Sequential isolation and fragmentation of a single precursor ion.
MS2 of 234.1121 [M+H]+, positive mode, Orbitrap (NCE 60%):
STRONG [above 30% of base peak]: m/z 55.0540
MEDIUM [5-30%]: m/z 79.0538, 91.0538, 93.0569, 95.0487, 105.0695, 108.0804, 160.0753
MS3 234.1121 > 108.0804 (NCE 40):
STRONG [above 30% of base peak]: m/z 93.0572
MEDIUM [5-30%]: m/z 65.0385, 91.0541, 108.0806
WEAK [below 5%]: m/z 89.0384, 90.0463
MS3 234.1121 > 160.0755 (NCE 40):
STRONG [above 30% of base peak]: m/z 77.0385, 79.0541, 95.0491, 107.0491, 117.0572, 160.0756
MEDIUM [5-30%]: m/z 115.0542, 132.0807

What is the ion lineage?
C13H16NO3+ -(C6H6O3)-> C7H10N+
C13H16NO3+ -(C3H6O2)-> C10H10NO+
So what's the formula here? C13H15NO3. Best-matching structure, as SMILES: Cc1ccc(C(=O)O)cc1NC(=O)C1CCC1.
